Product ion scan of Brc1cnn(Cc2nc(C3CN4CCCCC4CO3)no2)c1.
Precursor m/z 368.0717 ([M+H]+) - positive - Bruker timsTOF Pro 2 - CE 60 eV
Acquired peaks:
m=165.1041 i=5
m=158.9559 i=17 = C4H4BrN2+
m=140.1079 i=11 = C8H14NO+
m=112.1119 i=20 = C7H14N+
m=110.0967 i=100 = C7H12N+
m=84.0811 i=4 = C5H10N+
m=82.0663 i=32 = C5H8N+
m=79.0571 i=6
CCS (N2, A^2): 185.9
